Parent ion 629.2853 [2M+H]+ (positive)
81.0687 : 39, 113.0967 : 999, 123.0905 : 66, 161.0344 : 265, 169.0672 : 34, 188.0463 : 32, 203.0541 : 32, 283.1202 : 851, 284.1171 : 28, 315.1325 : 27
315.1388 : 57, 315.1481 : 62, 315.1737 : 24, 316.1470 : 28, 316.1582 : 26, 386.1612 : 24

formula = C16H18N4O3
precursor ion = C32H37N8O6+
groups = methoxy, benzene ring, imidazole
smiles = COC1(c2noc(-c3cccc4[nH]c(=O)[nH]c34)n2)CCCCC1
instrument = Bruker timsTOF Pro 2
collision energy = 40 eV
ccs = 250.0
